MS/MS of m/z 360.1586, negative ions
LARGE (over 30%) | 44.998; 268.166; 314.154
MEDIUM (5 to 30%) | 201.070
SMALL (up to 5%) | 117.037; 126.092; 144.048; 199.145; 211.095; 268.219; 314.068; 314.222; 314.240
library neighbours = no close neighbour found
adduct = [M+HCOO]-
neutral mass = 315.1617
candidate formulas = C15H18FN7 (-1.2 ppm), C14H22FN3O4 (+3.1 ppm), C14H25N3O3S (-4.0 ppm); 18 CHNOPSFCl formulas within 5 ppm
formula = C14H25N3O3S
fragments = 314.154 C14H24N3O3S-; 268.166 C13H22N3O3-; 211.095 C9H13N3O3-; 201.070 C8H13N2O2S-
smiles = CC(=O)NCCCNC(=O)C1CSCN1C(=O)C(C)(C)C
instrument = Orbitrap ID-X
collision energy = NCE 20
